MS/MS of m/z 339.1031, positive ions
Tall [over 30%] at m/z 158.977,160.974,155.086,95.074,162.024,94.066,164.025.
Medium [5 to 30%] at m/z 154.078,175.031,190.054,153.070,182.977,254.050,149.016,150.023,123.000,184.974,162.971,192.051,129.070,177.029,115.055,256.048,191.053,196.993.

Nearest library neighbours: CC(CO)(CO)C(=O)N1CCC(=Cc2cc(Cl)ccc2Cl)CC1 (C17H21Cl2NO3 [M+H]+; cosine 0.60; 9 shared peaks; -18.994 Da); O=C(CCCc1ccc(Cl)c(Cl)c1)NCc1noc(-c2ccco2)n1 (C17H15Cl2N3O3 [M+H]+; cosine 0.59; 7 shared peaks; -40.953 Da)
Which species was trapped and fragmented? [M+H]+
What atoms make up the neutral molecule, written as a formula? C17H20Cl2N2O
Identify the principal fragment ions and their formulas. 190.054 C12H11Cl+, 175.031 C11H8Cl+, 162.024 C10H7Cl+, 155.086 C12H11+, 154.078 C12H10+, 153.070 C12H9+, 95.074 C6H9N+, 94.066 C6H8N+
Proposed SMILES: C=CCNC(=O)CN1CCC(=Cc2cc(Cl)ccc2Cl)CC1
Compound: 2-{4-[(2,5-dichlorophenyl)methylidene]piperidin-1-yl}-N-(prop-2-en-1-yl)acetamide
MS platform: Bruker timsTOF Pro 2
Collision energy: 60 eV
Collision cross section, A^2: 187.2
